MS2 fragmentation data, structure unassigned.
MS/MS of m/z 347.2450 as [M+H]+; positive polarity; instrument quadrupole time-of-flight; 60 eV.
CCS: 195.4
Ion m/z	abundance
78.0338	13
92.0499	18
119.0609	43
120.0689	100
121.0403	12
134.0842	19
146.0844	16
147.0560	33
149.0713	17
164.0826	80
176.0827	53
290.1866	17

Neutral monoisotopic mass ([M+H]+): 347.2450 - 1.0073 = 346.2377 Da
10 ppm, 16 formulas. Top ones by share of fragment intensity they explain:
C19H30N4O2 +2.4 ppm, 100%
C14H31ClN8 +4.9 ppm, 51%
C12H27FN10O +6.9 ppm, 43%
C24H30N2 -9.2 ppm, 49%
C17H29F3N4 +9.5 ppm, 71%
The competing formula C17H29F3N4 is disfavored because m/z 147.0560, explained by C19H30N4O2 as C8H7N2O+, is not a subformula ion of it.
Most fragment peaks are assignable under C19H30N4O2, so it is kept (+2.4 ppm, RDBE 7).
Annotated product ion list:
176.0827 C9H10N3O+, loss of C10H21NO
164.0826 C8H10N3O+, loss of C11H21NO
147.0560 C8H7N2O+, loss of C11H24N2O
134.0842 C8H10N2+, loss of C11H21N2O2
120.0689 C7H8N2+, loss of C12H23N2O2
119.0609 C7H7N2+, loss of C12H24N2O2
92.0499 C6H6N+, loss of C13H25N3O2
Substructure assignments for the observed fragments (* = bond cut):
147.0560 *CCNC(=O)c1ccnc(*)c1
We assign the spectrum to rac-N-{2-[(1R,2R)-2-hydroxycyclohexyl]ethyl}-2-(4-methylpiperazin-1-yl)pyridine-4-carboxamide, formula C19H30N4O2, SMILES CN1CCN(c2cc(C(=O)NCCC3CCCCC3O)ccn2)CC1.
